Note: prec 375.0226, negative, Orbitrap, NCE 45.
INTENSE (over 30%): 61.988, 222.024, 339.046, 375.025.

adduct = [M-H]-
neutral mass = 376.0294
candidate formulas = C17H11Cl2FN4O (+1.3 ppm), C17H13ClF4OS (-3.5 ppm), C14H7F2N6O3P (+3.6 ppm), C12H10F6N2O3S (-4.7 ppm), C12H11Cl2F5N4 (+4.7 ppm); 102 CHNOPSFCl formulas within 5 ppm
formula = C17H11Cl2FN4O
neutral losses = ClH (hydrogen chloride) to 339.046
rdbe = 13
groups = amide, aniline nitrogen, benzene ring, pyrimidine, aryl fluoride, aryl chloride
smiles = c1ccc(NC(=O)c2ccc(Nc3nc(Cl)ncc3F)cc2)c(Cl)c1
